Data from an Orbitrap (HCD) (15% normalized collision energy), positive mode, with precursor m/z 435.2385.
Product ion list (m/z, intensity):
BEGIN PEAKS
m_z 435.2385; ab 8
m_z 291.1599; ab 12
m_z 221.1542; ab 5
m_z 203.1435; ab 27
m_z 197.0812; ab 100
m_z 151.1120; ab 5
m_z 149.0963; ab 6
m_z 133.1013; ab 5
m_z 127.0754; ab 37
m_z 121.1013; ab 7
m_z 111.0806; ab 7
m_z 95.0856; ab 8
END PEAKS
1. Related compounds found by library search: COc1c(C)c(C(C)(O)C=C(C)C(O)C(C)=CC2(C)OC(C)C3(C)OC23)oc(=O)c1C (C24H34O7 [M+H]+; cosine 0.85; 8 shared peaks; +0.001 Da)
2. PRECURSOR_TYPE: [M+H]+
3. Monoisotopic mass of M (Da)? 434.2305
4. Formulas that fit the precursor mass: C15H28F2N10O3 (-0.4 ppm), C24H34O7 (+1.8 ppm), C18H35F4N2O3P (-2.1 ppm), C18H30N10OS (-2.9 ppm), C17H37ClF2N4O2S (+4.2 ppm); 53 CHNOPSFCl formulas within 5 ppm
5. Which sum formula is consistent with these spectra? C24H34O7
6. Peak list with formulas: 203.1435 C14H19O+, 197.0812 C10H13O4+, 127.0754 C7H11O2+
7. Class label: Fatty Acyls / Fatty alcohols
8. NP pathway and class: Polyketides > Linear polyketides
9. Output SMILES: COc1c(C)c(C(C)(O)C(O)C(C)=CC(C)=CC2(C)OC(C)C3(C)OC23)oc(=O)c1C
10. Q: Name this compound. Verrucosidinol
